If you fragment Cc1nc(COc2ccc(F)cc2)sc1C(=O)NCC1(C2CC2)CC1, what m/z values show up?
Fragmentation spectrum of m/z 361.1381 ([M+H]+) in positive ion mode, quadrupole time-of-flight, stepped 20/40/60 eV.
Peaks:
<mzs>110.0968 112.0221 113.0296 138.0380 139.0161 140.0173 156.0361 193.0441 221.1117 249.1063 250.1143 361.1386</mzs>
<intensities>12 36 16 50 20 27 22 19 11 67 92 100</intensities>
<label>"C7H12N+" "" "C5H7NS+" "" "" "" "" "" "" "" "" "C19H22FN2O2S+"</label>
